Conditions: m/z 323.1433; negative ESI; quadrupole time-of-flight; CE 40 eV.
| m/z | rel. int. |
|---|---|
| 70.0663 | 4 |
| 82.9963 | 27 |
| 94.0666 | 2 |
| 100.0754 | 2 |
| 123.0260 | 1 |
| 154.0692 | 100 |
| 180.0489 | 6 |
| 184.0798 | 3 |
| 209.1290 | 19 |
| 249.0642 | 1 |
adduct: [M-H]-
neutral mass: 324.1508
formula: C16H24N2O3S
rdbe: 6
groups: alcohol; urea; thiophene
smiles: CC(C)(CO)C(NC(=O)NC1CC2CCC1O2)c1cccs1
